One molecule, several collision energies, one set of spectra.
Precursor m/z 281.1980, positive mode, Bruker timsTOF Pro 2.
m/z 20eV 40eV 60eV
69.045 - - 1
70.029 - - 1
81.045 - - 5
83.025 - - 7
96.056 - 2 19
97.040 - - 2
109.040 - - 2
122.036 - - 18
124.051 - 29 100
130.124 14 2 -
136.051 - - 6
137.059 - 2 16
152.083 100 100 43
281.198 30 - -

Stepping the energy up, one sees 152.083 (C7H10N3O+) lose its lead to 124.051 (C5H6N3O+).
What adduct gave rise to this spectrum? [M+H]+
Assign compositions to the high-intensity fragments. 152.083 C7H10N3O+, 137.059 C8H9O2+, 130.124 C7H16NO+, 124.051 C5H6N3O+, 122.036 C5H4N3O+, 96.056 C4H6N3+
State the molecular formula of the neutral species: C14H24N4O2
Output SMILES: CCc1cc(NC(=O)N2CCOC(C)(CC)C2)n(C)n1
